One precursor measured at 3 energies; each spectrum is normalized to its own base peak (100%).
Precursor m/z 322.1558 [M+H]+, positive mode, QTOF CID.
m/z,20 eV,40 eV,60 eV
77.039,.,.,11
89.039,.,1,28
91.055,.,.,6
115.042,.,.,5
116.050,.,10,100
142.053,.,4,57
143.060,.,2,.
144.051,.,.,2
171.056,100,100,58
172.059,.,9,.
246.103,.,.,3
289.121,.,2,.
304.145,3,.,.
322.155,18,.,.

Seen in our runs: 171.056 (C10H7N2O+) tops the low-energy scan, 116.050 (C8H6N+) tops the high-energy scan.
Fragments: 171.056 C10H7N2O+; 142.053 C9H6N2+; 116.050 C8H6N+; 89.039 C7H5+; 77.039 C6H5+
Formula: C19H19N3O2
Smiles: COc1cc(C)c(NC(=O)c2ccn(-c3ccccc3)n2)cc1C
